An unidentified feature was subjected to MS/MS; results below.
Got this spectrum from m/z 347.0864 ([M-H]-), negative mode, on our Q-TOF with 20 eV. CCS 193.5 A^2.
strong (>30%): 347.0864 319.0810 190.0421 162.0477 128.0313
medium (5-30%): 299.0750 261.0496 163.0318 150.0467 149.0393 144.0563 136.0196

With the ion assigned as [M-H]-, the free molecule has mass 347.0864 + 1.0073 = 348.0937.
Got 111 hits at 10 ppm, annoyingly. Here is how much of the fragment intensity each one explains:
C18H10F2N6 +0.5 ppm, 100%
C11H18FN6O2PS +0.9 ppm, 100%
C10H14F2N8O2S +2.4 ppm, 96%
C15H11F3N6O -2.8 ppm, 100%
C10H17N6O6P -3.0 ppm, 96%
NOTE: C15H11F3N6O and C18H10F2N6 tie on coverage -> reporting C15H11F3N6O (-2.8 ppm, RDBE 12)
Product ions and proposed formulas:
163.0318 C8H4FN2O-, loss of C7H6F2N4
128.0313 C6H4F2N-, loss of C9H6FN5O
Fragment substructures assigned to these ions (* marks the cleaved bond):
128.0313 *Nc1cc(F)ccc1F
Best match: O=C(CNc1cc(-n2cnnn2)ccc1F)Nc1cc(F)ccc1F [C15H11F3N6O]
